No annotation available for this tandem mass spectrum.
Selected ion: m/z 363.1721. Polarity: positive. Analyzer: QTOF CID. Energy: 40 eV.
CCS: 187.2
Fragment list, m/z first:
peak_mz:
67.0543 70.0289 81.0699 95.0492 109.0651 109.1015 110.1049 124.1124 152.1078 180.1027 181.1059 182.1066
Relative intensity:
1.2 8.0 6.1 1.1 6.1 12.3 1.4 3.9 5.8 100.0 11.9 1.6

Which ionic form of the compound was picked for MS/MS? [M+H]+. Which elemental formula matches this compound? C19H23FN2O4. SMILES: CCOc1cc(F)ccc1NC(=O)C(C)N1C(=O)C2CCCCC2C1=O.
